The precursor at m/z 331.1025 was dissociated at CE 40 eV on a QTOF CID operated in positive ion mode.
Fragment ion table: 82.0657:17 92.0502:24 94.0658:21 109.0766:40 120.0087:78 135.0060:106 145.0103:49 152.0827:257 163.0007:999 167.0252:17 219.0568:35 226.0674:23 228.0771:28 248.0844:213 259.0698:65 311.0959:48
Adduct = [M+H]+
Formula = C13H13F3N4O3
Smiles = Nc1nnc(C2CCCN(C(=O)c3ccoc3C(F)(F)F)C2)o1
